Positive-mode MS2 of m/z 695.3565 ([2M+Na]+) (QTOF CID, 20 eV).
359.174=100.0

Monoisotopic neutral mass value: 336.1838
Formula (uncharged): C21H24N2O2
